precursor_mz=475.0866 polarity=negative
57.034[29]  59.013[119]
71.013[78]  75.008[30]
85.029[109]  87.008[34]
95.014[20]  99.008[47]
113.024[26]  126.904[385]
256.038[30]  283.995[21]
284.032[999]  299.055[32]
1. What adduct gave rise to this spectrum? [M-H]-
2. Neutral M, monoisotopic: 476.0955
3. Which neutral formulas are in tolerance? C19H20N6O5S2 (+0.5 ppm), C29H17ClN2O3 (+2.3 ppm), C22H20O12 (-3.4 ppm); 231 CHNOPSFCl formulas within 5 ppm
4. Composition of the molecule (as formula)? C22H20O12
5. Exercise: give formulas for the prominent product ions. 299.055 C16H11O6-; 284.032 C15H8O6-; 256.038 C14H8O5-; 99.008 C4H3O3-; 87.008 C3H3O3-; 85.029 C4H5O2-; 71.013 C3H3O2-; 59.013 C2H3O2-
6. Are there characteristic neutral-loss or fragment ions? 113.024 = hexuronic-acid or hexose ring fragment; 59.013 = acetate or sugar cross-ring ion
7. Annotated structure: COc1ccc(-c2cc(=O)c3c(O)cc(OC4OC(C(=O)O)C(O)C(O)C4O)cc3o2)cc1O
8. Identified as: DiosMetin 7-O-beta-D-Glucuronide
9. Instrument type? Orbitrap ID-X
10. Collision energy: 60% (normalized)
